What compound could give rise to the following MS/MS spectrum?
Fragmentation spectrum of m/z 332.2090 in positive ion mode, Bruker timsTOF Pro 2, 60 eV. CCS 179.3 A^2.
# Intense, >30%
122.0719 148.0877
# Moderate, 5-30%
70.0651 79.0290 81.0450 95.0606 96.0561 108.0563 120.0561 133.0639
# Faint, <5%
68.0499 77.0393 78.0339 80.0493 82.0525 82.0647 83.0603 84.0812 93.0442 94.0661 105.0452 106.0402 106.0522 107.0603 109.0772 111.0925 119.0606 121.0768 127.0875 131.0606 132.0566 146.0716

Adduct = [M+H]+
Neutral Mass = 331.2008
Precursor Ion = C17H26N5O2+
Fragments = 148.0877 C8H10N3+, 122.0719 C6H8N3+, 120.0561 C6H6N3+, 96.0561 C4H6N3+, 95.0606 C5H7N2+, 81.0450 C4H5N2+, 79.0290 C4H3N2+, 70.0651 C4H8N+
Formula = C17H25N5O2
Smiles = N1(C2CCN(C3CCOCC3)C2=O)CCN(c2cccnn2)CC1
